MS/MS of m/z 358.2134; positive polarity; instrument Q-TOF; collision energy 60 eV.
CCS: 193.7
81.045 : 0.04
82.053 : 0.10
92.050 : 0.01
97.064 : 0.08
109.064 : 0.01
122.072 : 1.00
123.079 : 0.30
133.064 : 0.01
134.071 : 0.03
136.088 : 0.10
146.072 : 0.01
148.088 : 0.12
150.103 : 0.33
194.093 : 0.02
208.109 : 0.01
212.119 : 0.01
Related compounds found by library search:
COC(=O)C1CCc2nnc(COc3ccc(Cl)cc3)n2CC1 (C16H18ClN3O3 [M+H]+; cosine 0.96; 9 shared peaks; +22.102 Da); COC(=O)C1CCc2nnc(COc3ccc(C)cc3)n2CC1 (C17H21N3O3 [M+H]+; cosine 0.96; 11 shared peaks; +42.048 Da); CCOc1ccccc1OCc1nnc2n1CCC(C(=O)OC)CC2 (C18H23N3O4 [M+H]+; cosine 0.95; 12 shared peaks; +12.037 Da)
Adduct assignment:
[M+H]+
MolecularFormula:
C20H27N3O3
Fragment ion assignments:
150.103 C8H12N3+; 148.088 C8H10N3+; 136.088 C7H10N3+; 123.079 C8H11O+; 122.072 C6H8N3+
Notes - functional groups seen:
ester, methoxy, benzene ring
Best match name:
methyl 3-{[5-methyl-2-(propan-2-yl)phenoxy]methyl}-5H,6H,7H,8H,9H-[1,2,4]triazolo[4,3-a]azepine-7-carboxylate
Proposed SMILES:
COC(=O)C1CCc2nnc(COc3cc(C)ccc3C(C)C)n2CC1
